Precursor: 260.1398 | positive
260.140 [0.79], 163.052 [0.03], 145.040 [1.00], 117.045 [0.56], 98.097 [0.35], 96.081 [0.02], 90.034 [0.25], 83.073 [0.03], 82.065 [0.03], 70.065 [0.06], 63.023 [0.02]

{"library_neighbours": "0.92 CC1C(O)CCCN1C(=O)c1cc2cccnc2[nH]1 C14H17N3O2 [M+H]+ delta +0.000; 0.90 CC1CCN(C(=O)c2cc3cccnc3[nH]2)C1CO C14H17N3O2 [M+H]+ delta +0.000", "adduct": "[M+H]+", "candidate_formulas": "C6H19ClFN7O (+0.6 ppm), C14H17N3O2 (+1.7 ppm), C9H20F3N3S (-1.9 ppm), C12H22NO3P (-4.7 ppm), C9H17F4N3O (+6.7 ppm); 12 CHNOPSFCl formulas within 10 ppm", "formula": "C14H17N3O2", "groups": "ester; tertiary amine; pyridine; pyrrolidine; imidazole", "smiles": "CN1CCC(COC(=O)c2ccn3cncc3c2)C1", "instrument": "Bruker timsTOF Pro 2", "collision_energy": "20/40/60 eV combined", "ccs": "162.0"}
